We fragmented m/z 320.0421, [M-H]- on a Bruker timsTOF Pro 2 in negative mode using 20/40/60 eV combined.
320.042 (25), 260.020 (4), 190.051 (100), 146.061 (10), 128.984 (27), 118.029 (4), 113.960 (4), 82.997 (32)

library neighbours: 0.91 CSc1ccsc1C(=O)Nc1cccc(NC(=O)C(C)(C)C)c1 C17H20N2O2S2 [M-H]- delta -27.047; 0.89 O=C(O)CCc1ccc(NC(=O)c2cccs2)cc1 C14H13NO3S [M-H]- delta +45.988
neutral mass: 321.0493
candidate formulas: C15H15NO3S2 (+0.1 ppm), C10H8ClN9O2 (+1.3 ppm), C8H12F4N3O4P (-2.4 ppm), C9H12ClF4N3O3 (-3.0 ppm), C10H19Cl2FNO3P (+9.4 ppm); 76 CHNOPSFCl formulas within 10 ppm
formula: C15H15NO3S2
smiles: CSc1ccsc1C(=O)Nc1ccc(CCC(=O)O)cc1
